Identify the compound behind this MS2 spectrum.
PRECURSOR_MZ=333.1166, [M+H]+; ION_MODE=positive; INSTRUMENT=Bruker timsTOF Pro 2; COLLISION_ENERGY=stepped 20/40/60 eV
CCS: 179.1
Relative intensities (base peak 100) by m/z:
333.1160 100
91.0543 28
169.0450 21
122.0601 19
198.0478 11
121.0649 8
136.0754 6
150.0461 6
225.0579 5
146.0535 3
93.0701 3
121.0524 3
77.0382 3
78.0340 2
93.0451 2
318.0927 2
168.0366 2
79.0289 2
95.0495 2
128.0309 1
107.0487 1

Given [M+H]+, one obtains M = 333.1166 - 1.0073 = 332.1093 Da.
formula_candidates=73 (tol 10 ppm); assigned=C16H14F2N4O2; error=+2.5 ppm; rdbe=11
Here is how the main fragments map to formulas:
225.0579 C9H7F2N4O+, loss of C7H8O
198.0478 C8H6F2N3O+, loss of C8H9NO
150.0461 C7H5FN3+, loss of C9H10FNO2
136.0754 C8H10NO+, loss of C8H5F2N3O
122.0601 C7H8NO+, loss of C9H7F2N3O
121.0649 C8H9O+, loss of C8H6F2N4O
91.0543 C7H7+, loss of C9H8F2N4O2; benzyl/tropylium
Each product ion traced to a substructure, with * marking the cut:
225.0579 *CNC(=O)c1ccc2nnc(C(F)F)n2c1
198.0478 *C(=O)c1ccc2nnc(C(F)F)n2c1
136.0754 *NCc1ccccc1OC
122.0601 *NCc1ccccc1O*
ID: COc1ccccc1CNC(=O)c1ccc2nnc(C(F)F)n2c1  FORMULA: C16H14F2N4O2
